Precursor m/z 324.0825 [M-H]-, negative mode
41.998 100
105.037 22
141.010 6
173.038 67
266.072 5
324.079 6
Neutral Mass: 325.0896
Formula: C14H16FN3O3S
Fragments: 105.037 C4H9OS-, 41.998 CNO-
Groups: amide; thioether; benzene ring; aryl fluoride
Smiles: CCOCCSc1nnc(CNC(=O)c2ccc(F)cc2)o1
Instrument: Orbitrap ID-X
Collision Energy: 20% (normalized)
